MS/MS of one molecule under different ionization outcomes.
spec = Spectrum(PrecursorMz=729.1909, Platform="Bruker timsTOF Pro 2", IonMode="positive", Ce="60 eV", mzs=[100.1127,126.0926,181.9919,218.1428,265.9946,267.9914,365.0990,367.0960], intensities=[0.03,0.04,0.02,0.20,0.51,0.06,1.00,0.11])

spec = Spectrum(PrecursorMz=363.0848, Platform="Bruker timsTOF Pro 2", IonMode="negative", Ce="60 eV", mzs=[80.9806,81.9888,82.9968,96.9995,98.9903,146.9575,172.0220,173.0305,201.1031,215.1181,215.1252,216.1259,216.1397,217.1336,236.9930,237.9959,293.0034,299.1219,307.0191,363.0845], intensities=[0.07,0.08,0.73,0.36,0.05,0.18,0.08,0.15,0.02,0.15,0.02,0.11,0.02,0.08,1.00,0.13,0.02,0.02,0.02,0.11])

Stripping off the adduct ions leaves 364.0918 from 729.1909 as [2M+H]+; 364.0921 from 363.0848 as [M-H]-.
FORMULA	C17H20N2O3S2
FRAGMENTS	from the [M-H]- precursor, 236.9930 C10H7NO2S2-, 216.1259 C13H16N2O-, 215.1181 C13H15N2O-, 146.9575 C4H3O2S2-, 82.9968 C4H3S-
SMILES	C1CCC(C)CN1C(=O)c1ccc(NS(=O)(=O)c2cccs2)cc1
NAME	N-[4-(3-methylpiperidine-1-carbonyl)phenyl]thiophene-2-sulfonamide
